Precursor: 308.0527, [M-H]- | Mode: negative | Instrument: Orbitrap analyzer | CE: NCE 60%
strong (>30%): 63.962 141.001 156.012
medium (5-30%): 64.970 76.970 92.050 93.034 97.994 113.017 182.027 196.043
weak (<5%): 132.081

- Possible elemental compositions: C18H9F2NO2 (-0.5 ppm), C8H16ClN7S2 (+0.9 ppm), C13H15N3O2S2 (-1.9 ppm), C6H18ClFN5O2PS (+2.7 ppm); 34 CHNOPSFCl formulas within 5 ppm
- Provide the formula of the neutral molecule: C13H15N3O2S2
- Give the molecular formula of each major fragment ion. 156.012 C6H6NO2S-, 141.001 C6H5O2S-, 63.962 O2S-
- Inferred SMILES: O=S(=O)(NC1CCN(c2nccs2)C1)c1ccccc1
